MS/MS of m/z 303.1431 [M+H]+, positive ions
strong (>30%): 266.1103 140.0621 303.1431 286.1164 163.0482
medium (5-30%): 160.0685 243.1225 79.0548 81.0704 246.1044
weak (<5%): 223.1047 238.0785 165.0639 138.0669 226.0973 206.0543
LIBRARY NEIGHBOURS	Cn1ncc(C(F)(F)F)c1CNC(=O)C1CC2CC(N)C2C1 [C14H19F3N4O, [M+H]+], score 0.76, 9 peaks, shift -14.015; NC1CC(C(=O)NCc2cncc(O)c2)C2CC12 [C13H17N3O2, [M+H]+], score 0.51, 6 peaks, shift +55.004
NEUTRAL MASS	302.1354
FORMULA	C13H17F3N4O
FRAGMENTS	286.1164 C13H15F3N3O+; 266.1103 C13H14F2N3O+; 163.0482 C6H6F3N2+; 160.0685 C6H8F2N3+; 140.0621 C6H7FN3+
SMILES	Cn1ncc(C(F)(F)F)c1CNC(=O)C1CC(N)C2CC12
INSTRUMENT	Bruker timsTOF Pro 2
COLLISION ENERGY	20 eV
CCS	168.4
